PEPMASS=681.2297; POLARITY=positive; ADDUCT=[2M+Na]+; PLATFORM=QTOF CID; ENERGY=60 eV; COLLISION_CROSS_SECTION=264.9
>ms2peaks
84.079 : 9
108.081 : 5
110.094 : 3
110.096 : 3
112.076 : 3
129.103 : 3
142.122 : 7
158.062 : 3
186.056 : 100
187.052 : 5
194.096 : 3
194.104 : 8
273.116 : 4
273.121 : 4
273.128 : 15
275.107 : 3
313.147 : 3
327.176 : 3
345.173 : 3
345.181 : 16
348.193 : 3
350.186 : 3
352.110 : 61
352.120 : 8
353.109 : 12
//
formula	C17H19N3O2S
smiles	O=C(Nc1ccc(N2CCOCC2)cn1)c1sccc1C1CC1
